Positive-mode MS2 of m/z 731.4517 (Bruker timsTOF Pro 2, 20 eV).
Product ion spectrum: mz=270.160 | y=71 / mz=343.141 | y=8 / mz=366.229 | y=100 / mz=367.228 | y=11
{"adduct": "[2M+H]+", "formula": "C21H27N5O", "precursor_ion": "C42H55N10O2+", "smiles": "c1(CCNC(=O)N2CCCC2c2c(C)n[nH]c2C)c[nH]c2cccc(C)c12", "name": "2-(3,5-dimethyl-1H-pyrazol-4-yl)-N-[2-(4-methyl-1H-indol-3-yl)ethyl]pyrrolidine-1-carboxamide"}
